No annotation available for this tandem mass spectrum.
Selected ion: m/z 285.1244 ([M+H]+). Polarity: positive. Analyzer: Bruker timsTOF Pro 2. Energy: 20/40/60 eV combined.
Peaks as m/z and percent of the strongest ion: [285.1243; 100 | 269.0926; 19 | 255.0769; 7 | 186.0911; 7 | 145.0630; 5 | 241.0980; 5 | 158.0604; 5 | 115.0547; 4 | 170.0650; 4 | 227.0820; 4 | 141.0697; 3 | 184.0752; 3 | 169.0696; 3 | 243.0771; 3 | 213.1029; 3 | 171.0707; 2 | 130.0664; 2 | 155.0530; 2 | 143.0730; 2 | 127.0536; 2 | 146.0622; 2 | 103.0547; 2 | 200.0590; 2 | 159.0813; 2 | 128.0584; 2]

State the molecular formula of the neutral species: C16H16N2O3
Propose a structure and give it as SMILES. COc1c[nH]c(C=Cc2ccc3c(c2)CC(C)O3)nc1=O
